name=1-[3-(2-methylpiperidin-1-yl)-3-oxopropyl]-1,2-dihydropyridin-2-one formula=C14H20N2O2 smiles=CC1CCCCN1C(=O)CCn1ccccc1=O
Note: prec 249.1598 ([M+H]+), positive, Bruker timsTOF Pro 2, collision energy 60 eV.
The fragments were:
72.045   3
78.035   50
81.070   2
83.086   7
84.045   4
96.045   100
98.097   15
100.113   31
154.123   6
